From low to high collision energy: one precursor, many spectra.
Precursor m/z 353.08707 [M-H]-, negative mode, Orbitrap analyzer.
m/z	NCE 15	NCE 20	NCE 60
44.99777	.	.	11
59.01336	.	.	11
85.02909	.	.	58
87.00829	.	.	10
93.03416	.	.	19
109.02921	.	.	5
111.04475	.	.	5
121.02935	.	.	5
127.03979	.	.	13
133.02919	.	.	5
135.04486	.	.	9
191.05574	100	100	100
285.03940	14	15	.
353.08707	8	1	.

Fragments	285.03940 C15H9O6-; 191.05574 C7H11O6-; 127.03979 C6H7O3-; 93.03416 C6H5O-; 85.02909 C4H5O2-; 59.01336 C2H3O2-; 44.99777 CHO2-
Formula	C16H18O9
Np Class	Shikimates and Phenylpropanoids / Phenylpropanoids (C6-C3)
Smiles	O=C(C=Cc1ccc(O)c(O)c1)OC1(C(=O)O)CC(O)C(O)C(O)C1
Name	1-Caffeoylquinic acid
Reported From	Morus alba, Cynara cardunculus and 1 more
